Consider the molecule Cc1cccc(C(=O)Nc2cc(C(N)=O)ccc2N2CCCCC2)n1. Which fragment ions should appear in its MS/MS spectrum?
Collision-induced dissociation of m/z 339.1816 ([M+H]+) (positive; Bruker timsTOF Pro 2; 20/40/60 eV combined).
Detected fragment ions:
intense (over 30%): m/z 92.0500, 339.1834
moderate (5 to 30%): m/z 106.0656, 122.0605, 218.1295, 321.1716, 322.1580
faint (up to 5%): m/z 94.0657, 120.0450, 175.1235, 214.0982
